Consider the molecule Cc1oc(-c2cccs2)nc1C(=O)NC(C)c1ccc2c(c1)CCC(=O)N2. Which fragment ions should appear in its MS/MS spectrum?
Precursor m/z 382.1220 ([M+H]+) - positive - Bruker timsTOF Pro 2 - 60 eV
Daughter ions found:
strong (>30%): 174.092 [C11H12NO+] 192.011 [C9H6NO2S+] 132.081 [C9H10N+]
medium (5-30%): 146.097 [C10H12N+] 105.071 [C8H9+] 172.076 [C11H10NO+] 175.086 [C10H11N2O+] 147.070
Collision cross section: 290.2
